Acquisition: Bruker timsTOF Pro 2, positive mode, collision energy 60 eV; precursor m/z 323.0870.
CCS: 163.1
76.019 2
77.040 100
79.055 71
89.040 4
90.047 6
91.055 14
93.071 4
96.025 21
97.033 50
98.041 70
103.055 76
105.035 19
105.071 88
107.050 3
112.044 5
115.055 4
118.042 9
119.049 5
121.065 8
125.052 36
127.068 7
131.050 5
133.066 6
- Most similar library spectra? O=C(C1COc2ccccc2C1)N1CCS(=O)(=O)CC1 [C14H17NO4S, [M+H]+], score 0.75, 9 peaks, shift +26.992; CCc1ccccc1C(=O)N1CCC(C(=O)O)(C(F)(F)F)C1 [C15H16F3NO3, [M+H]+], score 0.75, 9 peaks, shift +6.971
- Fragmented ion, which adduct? [M+H]+
- Give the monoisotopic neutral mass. 322.0787
- Give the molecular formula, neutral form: C15H15FN2O3S
- Proposed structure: CC1Cc2cccc(S(=O)(=O)N(C)c3ccc(F)cn3)c2O1
- Identify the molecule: N-(5-fluoropyridin-2-yl)-N,2-dimethyl-2,3-dihydro-1-benzofuran-7-sulfonamide
